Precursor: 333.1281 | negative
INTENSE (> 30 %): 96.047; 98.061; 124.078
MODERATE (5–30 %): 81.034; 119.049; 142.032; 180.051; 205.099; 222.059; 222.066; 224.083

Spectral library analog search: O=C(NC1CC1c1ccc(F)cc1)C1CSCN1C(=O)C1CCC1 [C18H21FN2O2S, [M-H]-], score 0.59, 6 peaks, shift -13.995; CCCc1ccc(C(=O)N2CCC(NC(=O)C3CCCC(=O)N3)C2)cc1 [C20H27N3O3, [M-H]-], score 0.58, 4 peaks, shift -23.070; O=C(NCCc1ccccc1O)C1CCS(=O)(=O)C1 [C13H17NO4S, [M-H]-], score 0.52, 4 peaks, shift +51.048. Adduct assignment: [M-H]-. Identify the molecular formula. C17H22N2O3S. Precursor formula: C17H21N2O3S-. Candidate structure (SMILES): O=C(NC1CCCc2occc21)C1CSCN1C(=O)C1CCC1. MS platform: Bruker timsTOF Pro 2. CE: 60 eV. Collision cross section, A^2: 178.0.
